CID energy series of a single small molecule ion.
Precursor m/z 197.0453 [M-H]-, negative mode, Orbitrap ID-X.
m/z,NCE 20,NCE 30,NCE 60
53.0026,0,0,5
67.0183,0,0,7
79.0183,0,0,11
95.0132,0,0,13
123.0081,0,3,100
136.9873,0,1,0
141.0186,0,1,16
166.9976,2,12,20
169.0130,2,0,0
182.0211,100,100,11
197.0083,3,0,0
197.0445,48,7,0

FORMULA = C9H10O5
CLASS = Benzenoids / Benzene and substituted derivatives
NAME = m3OMG
SMILES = COC(=O)c1cc(O)c(O)c(OC)c1
